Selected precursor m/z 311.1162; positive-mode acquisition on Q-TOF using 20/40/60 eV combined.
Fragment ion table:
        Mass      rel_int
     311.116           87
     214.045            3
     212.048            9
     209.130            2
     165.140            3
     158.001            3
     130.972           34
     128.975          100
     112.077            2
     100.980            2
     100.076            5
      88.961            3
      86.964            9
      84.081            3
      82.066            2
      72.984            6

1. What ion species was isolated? [M+H]+
2. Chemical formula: C15H19ClN2O3
3. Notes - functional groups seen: amide, lactam, piperidine, furan, aryl chloride
4. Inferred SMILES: o1ccc(C(=O)N2CCCC(N3CCCCC3=O)C2)c1Cl
